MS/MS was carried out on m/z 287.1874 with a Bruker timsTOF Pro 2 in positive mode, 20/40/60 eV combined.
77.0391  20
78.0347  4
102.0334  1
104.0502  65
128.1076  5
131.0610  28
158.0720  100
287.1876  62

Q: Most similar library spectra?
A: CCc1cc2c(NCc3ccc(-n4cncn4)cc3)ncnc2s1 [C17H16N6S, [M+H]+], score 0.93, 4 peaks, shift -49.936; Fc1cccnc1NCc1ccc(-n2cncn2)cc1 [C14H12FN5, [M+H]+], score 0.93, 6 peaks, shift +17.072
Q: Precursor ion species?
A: [M+H]+
Q: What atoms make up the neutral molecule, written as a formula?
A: C16H22N4O
Q: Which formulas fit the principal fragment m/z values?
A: 158.0720 C9H8N3+; 128.1076 C7H14NO+; 104.0502 C7H6N+; 77.0391 C6H5+
Q: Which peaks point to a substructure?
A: 77.0391 = phenyl
Q: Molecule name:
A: (1-{[4-(1H-1,2,4-triazol-1-yl)phenyl]methyl}azepan-3-yl)methanol
Q: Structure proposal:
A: OCC1CCCCN(Cc2ccc(-n3cncn3)cc2)C1
